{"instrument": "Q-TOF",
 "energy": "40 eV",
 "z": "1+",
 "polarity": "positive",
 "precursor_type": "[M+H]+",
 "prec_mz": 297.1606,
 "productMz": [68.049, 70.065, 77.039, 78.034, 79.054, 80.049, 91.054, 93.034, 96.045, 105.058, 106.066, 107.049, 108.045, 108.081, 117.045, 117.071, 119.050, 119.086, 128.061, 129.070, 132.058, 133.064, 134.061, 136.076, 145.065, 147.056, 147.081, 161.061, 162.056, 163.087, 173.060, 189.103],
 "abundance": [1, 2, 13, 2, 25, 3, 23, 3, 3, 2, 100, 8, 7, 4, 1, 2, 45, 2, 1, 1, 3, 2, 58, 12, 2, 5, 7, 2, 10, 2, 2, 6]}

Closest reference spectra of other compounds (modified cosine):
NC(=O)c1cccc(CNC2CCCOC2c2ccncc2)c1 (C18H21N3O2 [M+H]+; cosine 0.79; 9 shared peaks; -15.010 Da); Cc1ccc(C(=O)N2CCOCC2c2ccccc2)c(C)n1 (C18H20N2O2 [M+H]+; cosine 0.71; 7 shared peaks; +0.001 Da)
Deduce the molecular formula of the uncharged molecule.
C18H20N2O2
What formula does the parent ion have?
C18H21N2O2+
Assigned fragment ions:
134.061 C8H8NO+, 119.050 C8H7O+, 106.066 C7H8N+
Elucidated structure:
C1CC1c1[nH]ccc1C(=O)N1CCC(Oc2ccccc2)C1
